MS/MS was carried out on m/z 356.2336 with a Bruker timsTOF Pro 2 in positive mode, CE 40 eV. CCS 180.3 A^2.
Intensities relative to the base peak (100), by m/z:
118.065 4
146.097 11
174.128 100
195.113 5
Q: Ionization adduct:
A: [M+H]+
Q: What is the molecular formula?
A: C21H29N3O2
Q: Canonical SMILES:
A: CN(Cc1ccccc1N1CCCCC1)C(=O)C1CC(=O)N(C2CC2)C1
